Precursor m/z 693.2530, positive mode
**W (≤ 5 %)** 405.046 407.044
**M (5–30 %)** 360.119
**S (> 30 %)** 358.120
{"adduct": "[2M+Na]+", "formula": "C16H21N3O3S", "instrument": "Bruker timsTOF Pro 2", "collision_energy": "20/40/60 eV combined", "ccs": "242.6"}
